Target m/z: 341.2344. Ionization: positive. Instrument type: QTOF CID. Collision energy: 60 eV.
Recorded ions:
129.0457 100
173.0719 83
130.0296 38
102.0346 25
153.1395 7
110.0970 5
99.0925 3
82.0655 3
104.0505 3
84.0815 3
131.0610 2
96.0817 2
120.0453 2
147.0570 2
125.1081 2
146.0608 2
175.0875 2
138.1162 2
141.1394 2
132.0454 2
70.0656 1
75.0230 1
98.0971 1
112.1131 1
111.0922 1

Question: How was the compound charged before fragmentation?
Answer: [M+H]+
Question: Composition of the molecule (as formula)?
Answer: C20H28N4O
Question: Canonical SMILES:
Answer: CC1CN(CCn2cnc3ccccc3c2=O)CCN(C2CCC2)C1
